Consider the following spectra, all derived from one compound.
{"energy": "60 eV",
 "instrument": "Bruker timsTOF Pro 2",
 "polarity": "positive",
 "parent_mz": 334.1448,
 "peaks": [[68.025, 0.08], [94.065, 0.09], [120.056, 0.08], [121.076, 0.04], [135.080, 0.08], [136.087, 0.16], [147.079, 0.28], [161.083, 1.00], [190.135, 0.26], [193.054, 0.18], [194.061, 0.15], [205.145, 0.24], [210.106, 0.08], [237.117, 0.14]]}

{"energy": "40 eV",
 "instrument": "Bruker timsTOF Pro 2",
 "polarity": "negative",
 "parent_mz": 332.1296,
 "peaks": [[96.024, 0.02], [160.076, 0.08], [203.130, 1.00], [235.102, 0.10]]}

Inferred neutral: 333.1375 from 334.1448 as [M+H]+, 333.1369 from 332.1296 as [M-H]-
Formula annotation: C14H19N7OS. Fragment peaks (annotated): from the [M-H]- precursor, 235.102 C11H15N4S-, 203.130 C11H15N4-. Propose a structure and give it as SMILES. CCCCc1c(C)nc2nc(SCc3nc(=O)[nH][nH]3)nn2c1C.
